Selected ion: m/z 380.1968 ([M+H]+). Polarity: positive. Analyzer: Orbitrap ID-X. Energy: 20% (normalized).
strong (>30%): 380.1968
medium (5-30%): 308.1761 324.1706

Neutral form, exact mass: 379.1896. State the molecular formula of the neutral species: C22H25N3O3. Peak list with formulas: 324.1706 C19H22N3O2+; 308.1761 C19H22N3O+. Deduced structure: CCCN(c1ccc(OCC)cc1)c1nc(C(=O)OCC)nc2ccccc12.
